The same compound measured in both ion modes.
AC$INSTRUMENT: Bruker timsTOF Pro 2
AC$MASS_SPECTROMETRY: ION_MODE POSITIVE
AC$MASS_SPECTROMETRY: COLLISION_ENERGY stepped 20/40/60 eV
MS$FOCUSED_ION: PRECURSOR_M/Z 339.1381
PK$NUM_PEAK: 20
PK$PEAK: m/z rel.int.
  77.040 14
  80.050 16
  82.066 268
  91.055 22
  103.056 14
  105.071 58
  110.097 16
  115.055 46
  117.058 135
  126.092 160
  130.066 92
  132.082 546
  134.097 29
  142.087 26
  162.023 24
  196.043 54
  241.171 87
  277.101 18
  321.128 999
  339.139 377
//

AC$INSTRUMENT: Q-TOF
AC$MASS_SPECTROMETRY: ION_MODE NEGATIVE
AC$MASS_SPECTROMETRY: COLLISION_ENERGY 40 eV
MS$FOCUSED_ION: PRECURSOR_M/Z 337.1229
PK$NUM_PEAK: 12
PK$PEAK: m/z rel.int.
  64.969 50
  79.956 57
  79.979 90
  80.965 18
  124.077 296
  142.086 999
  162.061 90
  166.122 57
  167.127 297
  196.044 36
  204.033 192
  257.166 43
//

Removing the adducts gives 338.1308 from 339.1381 as [M+H]+; 338.1302 from 337.1229 as [M-H]-.
Q: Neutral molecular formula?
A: C16H22N2O4S
Q: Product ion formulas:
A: from the [M-H]- precursor, 204.033 C7H10NO4S-, 162.061 C6H12NO2S-, 142.086 C7H12NO2-, 124.077 C7H10NO-, 79.979 H2NO2S-
Q: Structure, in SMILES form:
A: O=C(O)CCC1CCN(S(=O)(=O)N2CCc3ccccc3C2)C1
